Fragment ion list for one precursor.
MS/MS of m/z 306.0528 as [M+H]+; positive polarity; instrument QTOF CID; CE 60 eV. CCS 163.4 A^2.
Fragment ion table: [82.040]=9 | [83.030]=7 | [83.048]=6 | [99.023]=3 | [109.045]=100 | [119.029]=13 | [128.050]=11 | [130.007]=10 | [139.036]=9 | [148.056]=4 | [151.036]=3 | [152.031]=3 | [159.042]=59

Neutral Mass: 305.0446
Precursor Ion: C11H11F3N3O2S+
Fragments: 159.042 C8H6F3+, 139.036 C8H5F2+, 130.007 C3H4N3OS+, 119.029 C8H4F+, 109.045 C7H6F+, 82.040 C3H4N3+
Formula: C11H10F3N3O2S
Rdbe: 7
Groups: aniline nitrogen; sulfonamide; benzene ring; pyrazole; trifluoromethyl
Smiles: O=S(=O)(Cc1ccccc1C(F)(F)F)Nc1cn[nH]c1
Name: N-(1H-pyrazol-4-yl)-1-[2-(trifluoromethyl)phenyl]methanesulfonamide
